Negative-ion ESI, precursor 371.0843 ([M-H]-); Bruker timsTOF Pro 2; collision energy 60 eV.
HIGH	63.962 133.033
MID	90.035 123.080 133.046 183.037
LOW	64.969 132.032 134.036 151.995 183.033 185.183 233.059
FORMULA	C16H21ClN2O4S
SMILES	O=S(=O)(CCC(=O)Nc1cc(C(=O)NC)ccc1Cl)C1CCCC1
